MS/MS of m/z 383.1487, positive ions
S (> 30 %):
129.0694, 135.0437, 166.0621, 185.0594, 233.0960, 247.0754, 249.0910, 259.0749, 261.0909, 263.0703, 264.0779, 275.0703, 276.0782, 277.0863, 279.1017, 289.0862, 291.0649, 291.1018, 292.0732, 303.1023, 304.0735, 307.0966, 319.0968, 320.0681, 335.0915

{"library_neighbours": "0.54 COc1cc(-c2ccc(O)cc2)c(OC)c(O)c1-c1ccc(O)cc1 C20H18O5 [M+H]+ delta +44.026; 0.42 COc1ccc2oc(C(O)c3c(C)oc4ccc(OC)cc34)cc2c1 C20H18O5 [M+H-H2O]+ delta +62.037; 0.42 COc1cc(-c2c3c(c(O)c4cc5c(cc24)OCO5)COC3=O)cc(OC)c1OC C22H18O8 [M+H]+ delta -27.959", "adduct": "[M+H-2H2O]+", "candidate_formulas": "C22H26O8 (-0.5 ppm), C18H37Cl2O2PS (-0.8 ppm), C14H28ClFN4O7 (-1.2 ppm), C11H28ClFN10S2 (+3.1 ppm); 83 CHNOPSFCl formulas within 5 ppm", "formula": "C22H26O8", "class": "Lignans, neolignans and related compounds > Aryltetralin lignans", "smiles": "COc1cc(C2c3cc4c(cc3C(O)C(CO)C2CO)OCO4)cc(OC)c1OC", "name": "Picropodophyllol", "instrument": "Orbitrap ID-X", "collision_energy": "NCE 60"}
